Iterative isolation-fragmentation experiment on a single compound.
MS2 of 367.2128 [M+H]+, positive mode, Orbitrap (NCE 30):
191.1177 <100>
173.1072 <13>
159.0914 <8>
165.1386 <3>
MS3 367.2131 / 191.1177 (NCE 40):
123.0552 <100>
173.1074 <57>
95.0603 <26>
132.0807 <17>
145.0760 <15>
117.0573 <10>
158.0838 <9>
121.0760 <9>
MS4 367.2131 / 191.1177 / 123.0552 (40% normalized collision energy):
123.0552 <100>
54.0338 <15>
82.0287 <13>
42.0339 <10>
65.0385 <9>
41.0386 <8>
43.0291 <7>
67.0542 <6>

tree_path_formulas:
C21H27N4O2+, minus C10H12N2O gives C11H15N2O+, minus C5H8 gives C6H7N2O+
Formula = C21H26N4O2
Smiles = Cn1cc(C(=O)NCCC2C(=O)Nc3ccccc32)c(C2CCCCC2)n1
